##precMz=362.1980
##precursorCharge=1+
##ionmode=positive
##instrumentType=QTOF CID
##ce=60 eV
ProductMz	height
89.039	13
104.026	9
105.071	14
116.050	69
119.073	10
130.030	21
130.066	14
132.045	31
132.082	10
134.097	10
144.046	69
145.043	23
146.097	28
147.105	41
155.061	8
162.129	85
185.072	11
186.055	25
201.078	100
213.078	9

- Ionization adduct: [M+H]+
- What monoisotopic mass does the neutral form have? 361.1903
- m/z 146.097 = C10H12N+
- Which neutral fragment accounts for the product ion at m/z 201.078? C11H15N
- Which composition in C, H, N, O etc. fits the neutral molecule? C21H23N5O
- Rings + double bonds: 13
- Groups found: aniline nitrogen, benzene ring, pyrimidine
- Connectivity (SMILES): CCc1ccc(NCc2nnc3n(C)c(=O)c4ccccc4n23)cc1CC
